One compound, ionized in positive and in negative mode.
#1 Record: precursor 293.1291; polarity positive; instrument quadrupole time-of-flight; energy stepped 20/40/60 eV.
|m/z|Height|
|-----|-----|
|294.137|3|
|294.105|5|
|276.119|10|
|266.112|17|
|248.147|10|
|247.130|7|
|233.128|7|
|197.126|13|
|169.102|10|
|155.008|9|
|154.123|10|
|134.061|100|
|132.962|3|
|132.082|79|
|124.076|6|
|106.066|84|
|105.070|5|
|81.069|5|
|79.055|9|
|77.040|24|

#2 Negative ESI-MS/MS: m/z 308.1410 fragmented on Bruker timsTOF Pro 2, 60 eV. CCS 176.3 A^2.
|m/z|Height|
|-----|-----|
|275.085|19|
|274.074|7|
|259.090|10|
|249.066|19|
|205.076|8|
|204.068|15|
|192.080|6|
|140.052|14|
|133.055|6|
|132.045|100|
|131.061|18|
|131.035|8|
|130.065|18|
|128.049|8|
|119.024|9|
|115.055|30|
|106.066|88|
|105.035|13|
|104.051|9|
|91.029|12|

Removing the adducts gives 309.1484 from 293.1291 as [M+H-NH3]+, 309.1483 from 308.1410 as [M-H]-.
Identify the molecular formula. C18H19N3O2
Fragmentation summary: from the [M-H]- precursor, 249.066 C15H9N2O2-; 132.045 C8H6NO-; 130.065 C9H8N-; 115.055 C9H7-; 106.066 C7H8N-
Tentative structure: c1(C(=O)N2CCc3ccccc3C2C(N)=O)cc[nH]c1C1CC1
Name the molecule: 2-(2-cyclopropyl-1H-pyrrole-3-carbonyl)-1,2,3,4-tetrahydroisoquinoline-1-carboxamide
